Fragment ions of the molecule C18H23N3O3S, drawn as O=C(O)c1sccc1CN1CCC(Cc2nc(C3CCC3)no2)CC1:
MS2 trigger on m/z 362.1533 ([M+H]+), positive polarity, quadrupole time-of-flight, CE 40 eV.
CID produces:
high:
141.001 [C6H5O2S+]
mid:
82.066 [C5H8N+]	85.011 [C4H5S+]	97.011 [C5H5S+]	126.092	206.064 [C11H12NOS+]	222.059 [C11H12NO2S+]	266.085
Ion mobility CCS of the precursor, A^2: 191.0
